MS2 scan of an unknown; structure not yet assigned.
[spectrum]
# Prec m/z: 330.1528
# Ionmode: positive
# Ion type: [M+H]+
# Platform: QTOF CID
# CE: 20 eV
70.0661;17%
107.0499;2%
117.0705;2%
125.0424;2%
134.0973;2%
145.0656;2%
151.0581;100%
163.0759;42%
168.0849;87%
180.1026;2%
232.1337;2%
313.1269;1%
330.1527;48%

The [M+H]+ assignment implies a neutral mass of 330.1528 - 1.0073 = 329.1455 Da.
Formula: C19H23NO2S, +1.7 ppm, RDBE 9 (one of 45 candidates at 10 ppm).
Product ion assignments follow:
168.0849 C9H14NS+, loss of C10H10O2
163.0759 C10H11O2+, loss of C9H13NS
151.0581 C9H11S+, loss of C10H13NO2
70.0661 C4H8N+, loss of C15H16O2S; pyrrolinium (proline/pyrrolidine immonium)
Rough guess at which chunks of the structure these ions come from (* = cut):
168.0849 *N1CCCC1c1ccc(C)s1
163.0759 *C(=O)CCCc1ccc(O)cc1
151.0581 *CCCC(*)c1ccc(C)s1
70.0661 *C1CCCN1*
All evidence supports C19H23NO2S with the connectivity Cc1ccc(C2CCCN2C(=O)CCCc2ccc(O)cc2)s1.
